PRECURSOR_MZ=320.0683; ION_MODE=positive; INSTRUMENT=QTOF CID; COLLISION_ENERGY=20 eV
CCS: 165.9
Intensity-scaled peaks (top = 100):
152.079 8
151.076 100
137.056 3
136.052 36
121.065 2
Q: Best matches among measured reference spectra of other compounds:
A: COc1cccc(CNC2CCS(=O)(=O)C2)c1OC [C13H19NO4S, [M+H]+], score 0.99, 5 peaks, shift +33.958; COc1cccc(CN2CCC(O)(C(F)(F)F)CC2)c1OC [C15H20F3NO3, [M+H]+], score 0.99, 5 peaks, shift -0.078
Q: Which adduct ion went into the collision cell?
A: [M+H]+
Q: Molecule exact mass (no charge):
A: 319.0602
Q: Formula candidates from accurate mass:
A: C11H11F2N3O6 (-1.8 ppm), C12H12F3N3O2S (+2.5 ppm), C12H15F2N3OS2 (-4.5 ppm), C8H12F3N3O7 (-5.4 ppm), C13H11FN5O2P (-7.6 ppm); 72 CHNOPSFCl formulas within 10 ppm
Q: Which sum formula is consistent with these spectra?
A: C12H12F3N3O2S
Q: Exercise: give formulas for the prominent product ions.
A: 151.076 C9H11O2+
Q: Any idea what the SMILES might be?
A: COc1c(CNc2nnc(C(F)(F)F)s2)cccc1OC
